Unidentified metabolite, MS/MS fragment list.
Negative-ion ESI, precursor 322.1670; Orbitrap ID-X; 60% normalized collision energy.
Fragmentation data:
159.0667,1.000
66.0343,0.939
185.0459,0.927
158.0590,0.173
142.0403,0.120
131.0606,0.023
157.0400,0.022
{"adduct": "[M-H]-", "formula": "C18H21N5O", "smiles": "CC(C)CC(C(=O)Nc1cccc(-c2ncn[nH]2)c1)n1cccc1"}
